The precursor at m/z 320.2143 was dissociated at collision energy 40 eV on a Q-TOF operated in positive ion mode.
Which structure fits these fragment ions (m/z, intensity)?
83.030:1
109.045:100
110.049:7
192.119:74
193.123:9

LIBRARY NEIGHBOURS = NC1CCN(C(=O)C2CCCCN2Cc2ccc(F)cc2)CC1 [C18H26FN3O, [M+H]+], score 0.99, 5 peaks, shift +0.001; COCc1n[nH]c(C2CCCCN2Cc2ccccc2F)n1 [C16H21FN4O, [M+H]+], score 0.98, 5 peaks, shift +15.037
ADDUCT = [M+H]+
CANDIDATE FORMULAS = C16H31FNO2P (-1.9 ppm), C18H26FN3O (+3.2 ppm), C18H29N3S (-3.7 ppm), C21H25N3 (+6.8 ppm), C13H29N5O2S (+8.9 ppm); 14 CHNOPSFCl formulas within 10 ppm
FORMULA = C18H26FN3O
PRECURSOR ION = C18H27FN3O+
GROUPS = amide, primary amine, tertiary amine, benzene ring, piperidine, pyrrolidine, aryl fluoride
SMILES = NCC1CCN(C(=O)C2CCCCN2Cc2ccc(F)cc2)C1
